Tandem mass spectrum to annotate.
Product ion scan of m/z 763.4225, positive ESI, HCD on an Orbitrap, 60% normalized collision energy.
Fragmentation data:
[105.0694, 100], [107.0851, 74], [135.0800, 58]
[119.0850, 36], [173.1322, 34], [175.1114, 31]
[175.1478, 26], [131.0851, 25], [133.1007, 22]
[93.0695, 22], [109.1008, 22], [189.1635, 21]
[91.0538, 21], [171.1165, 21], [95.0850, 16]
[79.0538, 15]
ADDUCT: [M+H]+
NEUTRAL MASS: 762.4190
PRECURSOR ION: C41H63O13+
FORMULA: C41H62O13
NP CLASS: Terpenoids; Triterpenoids
GROUPS: ketone, alcohol, glycoside, steroid-type tetracycle
SMILES: CC1(C2C(O)CC3(C)C4CC=C5C(CCC(OC6OCC(O)C(O)C6OC6OC(C)C(O)C(O)C6O)C5(C)C)C4(C)C(=O)CC23C)OC(C(C)C)=CC1=O
NAME: Picfeltarraenin IA
REPORTED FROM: Picria felterrae
